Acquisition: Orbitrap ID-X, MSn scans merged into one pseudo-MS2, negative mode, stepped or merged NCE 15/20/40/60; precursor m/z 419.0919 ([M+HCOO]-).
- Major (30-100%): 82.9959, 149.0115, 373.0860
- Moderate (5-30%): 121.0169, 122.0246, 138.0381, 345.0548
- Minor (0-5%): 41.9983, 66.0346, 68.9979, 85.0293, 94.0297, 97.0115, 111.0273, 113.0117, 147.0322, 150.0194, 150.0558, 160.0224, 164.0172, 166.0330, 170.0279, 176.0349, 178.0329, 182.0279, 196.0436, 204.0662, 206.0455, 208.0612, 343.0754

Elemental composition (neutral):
C18H18N2O5S
Which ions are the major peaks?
373.0860 C18H17N2O5S-, 345.0548 C16H13N2O5S-, 149.0115 C7H3NO3-, 138.0381 C7H8NS-, 82.9959 C4H3S-
Determine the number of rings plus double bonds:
11
In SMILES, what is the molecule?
O=C(Nc1ccc2c(c1)OCCO2)C1COCC(=O)N1Cc1cccs1
